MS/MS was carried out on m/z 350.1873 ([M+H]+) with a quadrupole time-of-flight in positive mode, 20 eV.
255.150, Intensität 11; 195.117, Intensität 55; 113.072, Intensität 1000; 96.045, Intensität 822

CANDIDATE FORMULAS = C19H28NO3P (-1.9 ppm), C21H23N3O2 (+2.9 ppm), C10H23N9O5 (-6.3 ppm), C14H20FN9O (+7.3 ppm), C26H23N (-8.7 ppm); 38 CHNOPSFCl formulas within 10 ppm
FORMULA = C21H23N3O2
GROUPS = urea; benzene ring
SMILES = Cc1ocnc1CNC(=O)NC(C)C(c1ccccc1)c1ccccc1
